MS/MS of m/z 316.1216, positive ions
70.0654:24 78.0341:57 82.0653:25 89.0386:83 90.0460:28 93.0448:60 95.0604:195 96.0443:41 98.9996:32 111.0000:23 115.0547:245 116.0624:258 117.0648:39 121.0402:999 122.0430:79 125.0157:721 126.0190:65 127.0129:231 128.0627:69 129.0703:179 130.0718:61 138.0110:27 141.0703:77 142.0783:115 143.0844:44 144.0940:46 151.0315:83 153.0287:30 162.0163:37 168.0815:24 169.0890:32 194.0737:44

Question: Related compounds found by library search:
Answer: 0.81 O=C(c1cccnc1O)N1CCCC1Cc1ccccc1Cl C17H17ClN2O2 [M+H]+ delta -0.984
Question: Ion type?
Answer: [M+H]+
Question: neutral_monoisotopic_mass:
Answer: 315.1138
Question: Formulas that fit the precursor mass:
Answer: C17H18ClN3O (+1.5 ppm), C14H19ClFN3O2 (-2.1 ppm), C15H17N5OS (-3.4 ppm), C11H20ClF2N3O3 (-5.7 ppm); 43 CHNOPSFCl formulas within 10 ppm
Question: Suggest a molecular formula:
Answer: C17H18ClN3O
Question: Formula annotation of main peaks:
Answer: 151.0315 C9H8Cl+; 142.0783 C11H10+; 129.0703 C10H9+; 125.0157 C7H6Cl+; 121.0402 C6H5N2O+; 116.0624 C9H8+; 115.0547 C9H7+; 95.0604 C5H7N2+
Question: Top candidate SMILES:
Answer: O=C(Nc1ccncc1)N1CCCCC1c1cccc(Cl)c1
Question: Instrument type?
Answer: Bruker timsTOF Pro 2
Question: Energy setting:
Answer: 60 eV
Question: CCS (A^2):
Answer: 175.8
